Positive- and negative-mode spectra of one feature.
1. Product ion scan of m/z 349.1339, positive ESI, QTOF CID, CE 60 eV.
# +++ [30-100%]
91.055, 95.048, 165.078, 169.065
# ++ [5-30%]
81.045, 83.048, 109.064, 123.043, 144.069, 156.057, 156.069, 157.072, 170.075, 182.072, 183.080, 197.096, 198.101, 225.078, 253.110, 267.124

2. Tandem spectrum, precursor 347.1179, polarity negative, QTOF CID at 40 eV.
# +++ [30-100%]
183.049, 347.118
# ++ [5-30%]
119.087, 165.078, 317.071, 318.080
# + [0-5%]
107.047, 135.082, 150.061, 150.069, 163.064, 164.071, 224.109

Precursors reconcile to 348.1266 from 349.1339 as [M+H]+; 348.1252 from 347.1179 as [M-H]-.
Q: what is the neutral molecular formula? C16H20N4O3S. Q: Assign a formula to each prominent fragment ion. from the [M-H]- precursor, 318.080 C14H14N4O3S-, 317.071 C14H13N4O3S-, 183.049 C9H11O2S-, 165.078 C7H9N4O-, 119.087 C9H11-. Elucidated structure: CCCc1ccc(S(=O)(=O)Nc2cc3n(n2)CCN(C)C3=O)cc1.
